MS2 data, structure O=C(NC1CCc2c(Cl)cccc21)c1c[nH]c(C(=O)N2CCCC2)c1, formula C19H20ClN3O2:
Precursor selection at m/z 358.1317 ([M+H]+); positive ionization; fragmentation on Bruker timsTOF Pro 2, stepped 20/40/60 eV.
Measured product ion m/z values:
72.081, 8
94.029, 8
98.060, 20
115.055, 26
116.063, 32
120.008, 13
137.035, 19
151.031, 64
165.102, 13
191.082, 2
208.109, 100
358.132, 6
CCS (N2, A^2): 194.3
